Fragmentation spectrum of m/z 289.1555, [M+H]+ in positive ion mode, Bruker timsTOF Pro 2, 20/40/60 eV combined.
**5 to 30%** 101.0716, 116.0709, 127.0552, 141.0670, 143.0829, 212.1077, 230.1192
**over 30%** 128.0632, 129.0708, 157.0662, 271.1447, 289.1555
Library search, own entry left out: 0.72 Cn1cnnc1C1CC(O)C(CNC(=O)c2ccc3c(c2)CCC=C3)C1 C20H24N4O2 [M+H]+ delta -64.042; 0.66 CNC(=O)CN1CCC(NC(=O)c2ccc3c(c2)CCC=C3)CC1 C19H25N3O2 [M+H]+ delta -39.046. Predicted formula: C16H20N2O3. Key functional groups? amide, alcohol, benzene ring. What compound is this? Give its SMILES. CC(=O)N1CC(NC(=O)C2(O)CCc3ccccc3C2)C1.
